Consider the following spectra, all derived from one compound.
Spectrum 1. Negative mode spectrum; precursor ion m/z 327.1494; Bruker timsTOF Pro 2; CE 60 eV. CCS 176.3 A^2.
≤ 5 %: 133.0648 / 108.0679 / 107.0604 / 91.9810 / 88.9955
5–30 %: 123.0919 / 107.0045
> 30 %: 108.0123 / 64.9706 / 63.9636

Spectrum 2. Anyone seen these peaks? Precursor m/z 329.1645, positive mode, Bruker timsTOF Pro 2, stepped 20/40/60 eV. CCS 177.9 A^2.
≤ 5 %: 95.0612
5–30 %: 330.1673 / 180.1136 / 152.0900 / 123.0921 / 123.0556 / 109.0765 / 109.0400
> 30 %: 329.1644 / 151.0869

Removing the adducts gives 328.1567 from 327.1494 as [M-H]-; 328.1572 from 329.1645 as [M+H]+.
{"formula": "C14H24N4O3S", "fragments": "from the [M-H]- precursor, 123.0919 C7H11N2-; 108.0123 C2H6NO2S-; 91.9810 CH2NO2S-; 64.9706 HO2S-; 63.9636 O2S-", "smiles": "CCNS(=O)(=O)C1CCN(C(=O)c2c(C)n[nH]c2C(C)C)C1"}
